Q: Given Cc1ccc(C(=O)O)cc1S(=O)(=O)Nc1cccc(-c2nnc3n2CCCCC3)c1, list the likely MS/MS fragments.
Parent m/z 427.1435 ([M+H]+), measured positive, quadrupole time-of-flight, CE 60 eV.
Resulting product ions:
118.0527	4% C7H6N2+
119.0605	4% C7H7N2+
147.0798	5%
159.0797	5%
160.0867	4%
172.0747	5%
172.0877	3% C10H10N3+
173.0820	4% C9H9N4+
173.0954	10%
174.0917	13%
186.0972	14%
199.0985	12% C11H11N4+
200.1189	14% C12H14N3+
201.1267	42%
207.0906	3%
213.1137	6% C12H13N4+
227.1298	18% C13H15N4+
228.1376	100%
262.1210	4%
317.1761	2%
